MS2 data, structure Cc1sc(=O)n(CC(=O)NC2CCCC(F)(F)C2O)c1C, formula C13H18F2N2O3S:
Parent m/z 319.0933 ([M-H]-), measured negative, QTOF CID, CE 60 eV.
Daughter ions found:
ABUNDANT (over 30%): [85.0118 108.0459 [C6H6NO-] 128.0174 [C5H6NOS-] 140.0172 [C6H6NOS-]]
LESS ABUNDANT (5 to 30%): [69.9888 82.0305 83.0503 [C5H7O-] 106.0297 107.0619 110.0611 [C6H8NO-] 111.0452 [C6H7O2-] 131.0612 165.0484]
LOW ABUNDANCE (up to 5%): [87.0273 93.0347 [C6H5O-] 97.0043 99.0205 107.0379 [C6H5NO-] 112.0197 127.0112]
